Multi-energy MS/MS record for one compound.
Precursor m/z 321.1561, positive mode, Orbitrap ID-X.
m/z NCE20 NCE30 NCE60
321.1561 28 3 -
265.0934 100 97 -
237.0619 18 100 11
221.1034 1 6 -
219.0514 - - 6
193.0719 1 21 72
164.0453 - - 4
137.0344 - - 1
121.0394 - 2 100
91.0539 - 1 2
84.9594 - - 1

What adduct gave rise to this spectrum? [M+H]+. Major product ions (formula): 265.0934 C11H13N4O4+, 237.0619 C9H9N4O4+, 193.0719 C8H9N4O2+. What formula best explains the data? C15H20N4O4. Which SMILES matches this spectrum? CCOc1ccc(-c2noc(CNC(=O)OC(C)(C)C)n2)cn1.
